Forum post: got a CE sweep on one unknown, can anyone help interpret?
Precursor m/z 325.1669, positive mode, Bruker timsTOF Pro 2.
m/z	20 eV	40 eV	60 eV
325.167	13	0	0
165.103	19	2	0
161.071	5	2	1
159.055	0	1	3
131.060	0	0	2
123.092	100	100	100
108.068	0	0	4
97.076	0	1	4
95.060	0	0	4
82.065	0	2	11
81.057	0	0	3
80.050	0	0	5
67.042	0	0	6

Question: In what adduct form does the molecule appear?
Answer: [M+H]+
Question: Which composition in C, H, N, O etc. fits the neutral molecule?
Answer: C18H20N4O2
Question: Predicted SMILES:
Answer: c1(CC(C)c2c(C)n[nH]c2C)nc(-c2ccc3c(c2)CCO3)no1
